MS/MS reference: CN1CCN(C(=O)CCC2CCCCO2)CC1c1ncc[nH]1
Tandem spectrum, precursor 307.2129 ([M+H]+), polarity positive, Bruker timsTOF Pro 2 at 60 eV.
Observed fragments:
peak 99.092 853 C5H11N2+
peak 98.084 485 C5H10N2+
peak 97.065 598 C6H9O+
peak 95.086 658 C7H11+
peak 85.029 601 C4H5O2+
peak 81.070 999 C6H9+
peak 79.055 379 C6H7+
peak 70.065 383 C4H8N+
CCS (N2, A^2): 168.1
